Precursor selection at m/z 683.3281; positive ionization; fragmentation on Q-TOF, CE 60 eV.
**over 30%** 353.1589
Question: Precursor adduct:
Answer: [2M+Na]+
Question: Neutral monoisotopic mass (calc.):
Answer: 330.1692
Question: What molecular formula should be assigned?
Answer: C17H22N4O3
